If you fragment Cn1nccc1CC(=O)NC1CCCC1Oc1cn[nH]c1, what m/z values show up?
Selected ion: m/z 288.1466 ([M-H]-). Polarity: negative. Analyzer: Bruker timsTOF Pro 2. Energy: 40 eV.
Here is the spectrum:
(82.017 : 999)
(83.017 : 41)
(92.051 : 172)
(93.046 : 118)
(121.040 : 538)
(137.073 : 43)
(149.071 : 42)
(166.098 : 604)
